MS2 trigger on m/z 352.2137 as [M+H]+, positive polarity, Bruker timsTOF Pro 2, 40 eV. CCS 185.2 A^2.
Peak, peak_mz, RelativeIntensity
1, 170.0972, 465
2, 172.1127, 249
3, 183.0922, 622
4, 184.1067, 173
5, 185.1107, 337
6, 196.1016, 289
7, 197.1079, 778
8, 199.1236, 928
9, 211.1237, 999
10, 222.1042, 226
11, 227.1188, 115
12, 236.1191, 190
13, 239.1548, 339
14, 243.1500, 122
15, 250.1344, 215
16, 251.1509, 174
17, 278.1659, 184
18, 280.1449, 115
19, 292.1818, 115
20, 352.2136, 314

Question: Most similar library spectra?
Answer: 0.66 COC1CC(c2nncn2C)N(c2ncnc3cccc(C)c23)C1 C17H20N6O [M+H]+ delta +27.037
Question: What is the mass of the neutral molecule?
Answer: 351.2059
Question: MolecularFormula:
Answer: C20H25N5O
Question: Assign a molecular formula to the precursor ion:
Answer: C20H26N5O+
Question: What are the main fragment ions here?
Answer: 239.1548 C16H19N2+; 211.1237 C14H15N2+; 199.1236 C13H15N2+; 197.1079 C13H13N2+; 196.1016 C13H12N2+; 183.0922 C12H11N2+; 172.1127 C12H14N+; 170.0972 C12H12N+
Question: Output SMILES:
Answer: CCc1c(C)nc2ccccc2c1N1CC(OC)C(c2cn(C)nn2)C1
